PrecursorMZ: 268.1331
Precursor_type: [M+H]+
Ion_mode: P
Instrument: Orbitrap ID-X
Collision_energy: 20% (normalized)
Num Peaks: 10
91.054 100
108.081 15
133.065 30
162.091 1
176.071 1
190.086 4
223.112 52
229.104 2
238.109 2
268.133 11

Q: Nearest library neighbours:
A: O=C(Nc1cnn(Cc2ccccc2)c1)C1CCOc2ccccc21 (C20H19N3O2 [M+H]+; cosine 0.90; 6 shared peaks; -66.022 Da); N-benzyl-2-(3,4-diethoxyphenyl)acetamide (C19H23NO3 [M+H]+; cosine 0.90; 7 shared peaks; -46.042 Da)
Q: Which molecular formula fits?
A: C17H17NO2
Q: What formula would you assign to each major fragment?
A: 223.112 C16H15O+; 133.065 C9H9O+; 91.054 C7H7+
Q: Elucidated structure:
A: C1(C(=O)NCc2ccccc2)CCOc2ccccc21
